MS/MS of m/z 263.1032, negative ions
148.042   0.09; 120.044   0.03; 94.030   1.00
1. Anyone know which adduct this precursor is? [M-H]-
2. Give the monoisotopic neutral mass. 264.1110
3. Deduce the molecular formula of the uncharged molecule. C13H16N2O4
4. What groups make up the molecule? carboxylic acid, amide, pyridine, pyrrolidine
5. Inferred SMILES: CC(Oc1cccnc1)C(=O)N1CCCC1C(=O)O
6. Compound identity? 1-[2-(pyridin-3-yloxy)propanoyl]pyrrolidine-2-carboxylic acid
7. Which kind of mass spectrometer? Bruker timsTOF Pro 2
8. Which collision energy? 40 eV
9. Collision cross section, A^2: 161.0
